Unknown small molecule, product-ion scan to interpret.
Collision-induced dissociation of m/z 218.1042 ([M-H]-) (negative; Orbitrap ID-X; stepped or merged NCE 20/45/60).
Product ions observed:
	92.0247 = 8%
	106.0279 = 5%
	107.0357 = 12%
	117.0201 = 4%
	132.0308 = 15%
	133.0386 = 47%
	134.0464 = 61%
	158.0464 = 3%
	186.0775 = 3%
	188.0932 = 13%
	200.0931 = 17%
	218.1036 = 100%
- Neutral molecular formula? C10H13N5O
- Structure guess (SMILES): CC(=CCNc1ncnc2nc[nH]c12)CO
- Proposed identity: trans-Zeatin
- Which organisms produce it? Zea mays, Solanum lycopersicum, Arabidopsis thaliana, Agrobacterium tumefaciens and 10 more
